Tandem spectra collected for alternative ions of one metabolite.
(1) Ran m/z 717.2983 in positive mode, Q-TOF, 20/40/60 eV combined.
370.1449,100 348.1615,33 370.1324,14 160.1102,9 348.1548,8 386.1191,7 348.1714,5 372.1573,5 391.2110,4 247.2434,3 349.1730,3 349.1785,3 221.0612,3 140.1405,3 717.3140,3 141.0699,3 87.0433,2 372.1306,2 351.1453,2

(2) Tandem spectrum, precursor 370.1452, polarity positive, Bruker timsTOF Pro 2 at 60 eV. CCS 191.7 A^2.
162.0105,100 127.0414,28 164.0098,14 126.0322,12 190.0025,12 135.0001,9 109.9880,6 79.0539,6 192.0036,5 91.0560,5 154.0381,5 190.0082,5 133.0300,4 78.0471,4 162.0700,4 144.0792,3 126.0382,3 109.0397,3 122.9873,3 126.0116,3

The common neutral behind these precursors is 347.1545 from 717.2983 as [2M+Na]+; 347.1560 from 370.1452 as [M+Na]+.
Formula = C19H25NO3S
Fragments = from the [M+Na]+ precursor, 190.0082 C10H6O2S+; 162.0105 C7H7NaOS+; 126.0322 C7H5NNa+; 79.0539 C6H7+; 78.0471 C6H6+
Smiles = O=C(CSc1ccc2c(c1)OCCO2)N1CCCC2CCCCC21
